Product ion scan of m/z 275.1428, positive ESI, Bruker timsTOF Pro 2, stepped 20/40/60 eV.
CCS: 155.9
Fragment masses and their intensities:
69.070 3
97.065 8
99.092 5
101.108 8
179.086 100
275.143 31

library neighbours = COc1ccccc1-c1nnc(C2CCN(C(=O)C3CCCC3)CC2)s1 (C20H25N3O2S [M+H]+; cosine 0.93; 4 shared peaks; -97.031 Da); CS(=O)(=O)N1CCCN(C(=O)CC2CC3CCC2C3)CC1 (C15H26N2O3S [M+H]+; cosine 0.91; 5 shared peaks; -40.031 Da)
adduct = [M+H]+
neutral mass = 274.1351
formula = C12H22N2O3S
fragments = 179.086 C6H15N2O2S+; 101.108 C5H13N2+; 99.092 C5H11N2+; 97.065 C6H9O+; 69.070 C5H9+
smiles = C1CCCC1C(=O)N1CCCN(S(C)(=O)=O)CC1
